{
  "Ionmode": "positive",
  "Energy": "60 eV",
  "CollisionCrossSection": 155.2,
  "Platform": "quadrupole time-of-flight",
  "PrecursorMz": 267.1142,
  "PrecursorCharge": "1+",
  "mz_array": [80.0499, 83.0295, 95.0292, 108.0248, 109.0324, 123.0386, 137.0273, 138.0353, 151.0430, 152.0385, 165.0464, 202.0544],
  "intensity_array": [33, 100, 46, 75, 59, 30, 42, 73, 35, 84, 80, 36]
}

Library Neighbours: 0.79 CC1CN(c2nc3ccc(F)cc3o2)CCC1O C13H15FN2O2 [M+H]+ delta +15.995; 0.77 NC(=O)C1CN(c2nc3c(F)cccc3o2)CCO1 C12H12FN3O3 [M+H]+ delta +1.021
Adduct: [M+H]+
Neutral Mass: 266.1067
Formula: C13H15FN2O3
Fragments: 202.0544 C11H7FN2O+, 165.0464 C8H6FN2O+, 152.0385 C7H5FN2O+, 138.0353 C7H5FNO+, 137.0273 C7H4FNO+, 109.0324 C6H4FN+, 108.0248 C6H3FN+, 80.0499 C5H6N+
Smiles: COCC1CC(O)CN1c1nc2c(F)cccc2o1
